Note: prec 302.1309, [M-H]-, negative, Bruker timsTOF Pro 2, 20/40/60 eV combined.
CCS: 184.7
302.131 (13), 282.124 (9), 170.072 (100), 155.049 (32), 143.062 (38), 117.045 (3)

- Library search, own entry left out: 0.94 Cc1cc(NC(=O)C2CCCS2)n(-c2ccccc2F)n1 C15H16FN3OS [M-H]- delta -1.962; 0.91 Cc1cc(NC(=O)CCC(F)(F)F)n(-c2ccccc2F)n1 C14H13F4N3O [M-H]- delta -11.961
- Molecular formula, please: C16H18FN3O2
- Report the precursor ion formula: C16H17FN3O2-
- Which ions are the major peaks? 282.124 C16H16N3O2-, 170.072 C10H8N3-, 143.062 C9H7N2-
- Neutral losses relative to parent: FH (hydrogen fluoride) to 282.124
- Structure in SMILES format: Cc1cc(NC(=O)C2CCOCC2)n(-c2ccccc2F)n1
